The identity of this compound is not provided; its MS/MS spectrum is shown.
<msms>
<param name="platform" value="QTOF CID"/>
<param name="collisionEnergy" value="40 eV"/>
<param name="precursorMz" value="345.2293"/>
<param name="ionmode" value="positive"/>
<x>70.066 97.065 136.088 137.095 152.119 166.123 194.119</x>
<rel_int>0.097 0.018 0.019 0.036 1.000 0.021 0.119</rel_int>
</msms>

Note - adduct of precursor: [M+H]+. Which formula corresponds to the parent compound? C19H28N4O2. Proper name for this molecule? 1-cyclopentanecarbonyl-N-[6-methyl-2-(propan-2-yl)pyrimidin-4-yl]pyrrolidine-2-carboxamide. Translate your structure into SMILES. Cc1cc(NC(=O)C2CCCN2C(=O)C2CCCC2)nc(C(C)C)n1.
